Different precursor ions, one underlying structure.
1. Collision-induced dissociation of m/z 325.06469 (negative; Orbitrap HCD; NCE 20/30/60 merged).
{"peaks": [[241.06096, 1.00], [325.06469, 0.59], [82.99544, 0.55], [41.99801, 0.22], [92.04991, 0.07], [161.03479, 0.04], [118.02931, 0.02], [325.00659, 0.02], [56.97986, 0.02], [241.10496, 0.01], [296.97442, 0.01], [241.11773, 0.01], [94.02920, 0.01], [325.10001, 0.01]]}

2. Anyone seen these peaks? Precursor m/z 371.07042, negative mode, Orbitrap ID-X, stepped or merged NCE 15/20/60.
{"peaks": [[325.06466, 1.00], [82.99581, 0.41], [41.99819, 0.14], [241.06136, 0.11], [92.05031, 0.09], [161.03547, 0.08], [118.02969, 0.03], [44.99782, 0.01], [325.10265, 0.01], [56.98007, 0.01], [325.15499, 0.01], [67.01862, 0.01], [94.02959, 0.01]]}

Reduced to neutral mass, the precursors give 326.0720 from 325.06469 as [M-H]-, 326.0722 from 371.07042 as [M+HCOO]-.
- Which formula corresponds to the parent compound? C17H14N2O3S
- Annotate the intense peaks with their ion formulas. from the [M-H]- precursor, 241.06096 C13H9N2O3-, 161.03479 C8H5N2O2-, 92.04991 C6H6N-, 82.99544 C4H3S-, 41.99801 CNO-
- Which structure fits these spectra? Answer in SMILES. O=C(NCc1ccco1)c1cccc(NC(=O)c2cccs2)c1
